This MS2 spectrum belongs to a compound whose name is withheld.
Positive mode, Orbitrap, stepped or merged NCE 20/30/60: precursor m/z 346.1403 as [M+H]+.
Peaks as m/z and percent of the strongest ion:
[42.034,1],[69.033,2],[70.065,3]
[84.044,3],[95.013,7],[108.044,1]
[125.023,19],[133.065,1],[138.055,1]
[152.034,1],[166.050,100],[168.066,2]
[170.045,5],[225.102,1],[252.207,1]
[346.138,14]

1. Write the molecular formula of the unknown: C17H19N3O5
2. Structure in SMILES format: COc1cc(=O)n(C)cc1C(=O)N1CCN(C(=O)c2ccco2)CC1
